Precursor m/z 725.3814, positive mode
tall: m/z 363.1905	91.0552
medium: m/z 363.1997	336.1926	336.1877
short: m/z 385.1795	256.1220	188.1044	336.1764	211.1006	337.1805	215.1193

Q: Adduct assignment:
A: [2M+H]+
Q: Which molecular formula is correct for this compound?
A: C20H22N6O
Q: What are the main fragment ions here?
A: 363.1905 C20H23N6O+, 91.0552 C7H7+
Q: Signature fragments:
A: 91.0552 = benzyl/tropylium
Q: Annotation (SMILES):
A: O=C1CC(CNc2ncnc3c2ncn3C2CC2)CN1Cc1ccccc1
Q: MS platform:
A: Bruker timsTOF Pro 2
Q: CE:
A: 60 eV
Q: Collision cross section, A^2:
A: 254.7
